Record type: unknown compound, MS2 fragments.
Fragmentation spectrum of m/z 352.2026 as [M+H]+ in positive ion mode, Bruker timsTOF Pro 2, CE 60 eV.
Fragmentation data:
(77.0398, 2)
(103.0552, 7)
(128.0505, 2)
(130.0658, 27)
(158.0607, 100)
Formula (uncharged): C21H25N3O2. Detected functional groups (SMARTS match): amide; tertiary amine; benzene ring; indole; pyrrolidine; furan. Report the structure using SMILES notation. Cc1ccc(C(CNC(=O)c2cn(C)c3ccccc23)N2CCCC2)o1.
